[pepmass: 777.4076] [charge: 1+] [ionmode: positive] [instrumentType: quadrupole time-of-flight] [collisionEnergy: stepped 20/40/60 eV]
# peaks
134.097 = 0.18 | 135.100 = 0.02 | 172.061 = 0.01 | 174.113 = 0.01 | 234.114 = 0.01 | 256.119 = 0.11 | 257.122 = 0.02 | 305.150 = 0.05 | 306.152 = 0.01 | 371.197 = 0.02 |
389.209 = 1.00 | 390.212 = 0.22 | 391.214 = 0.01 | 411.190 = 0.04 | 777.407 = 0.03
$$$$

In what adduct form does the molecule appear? [2M+H]+. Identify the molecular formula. C21H28N2O5. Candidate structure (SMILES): Cc1cccc(N2CC(C(=O)N(CCC(=O)O)C3CCOCC3)CC2=O)c1C.
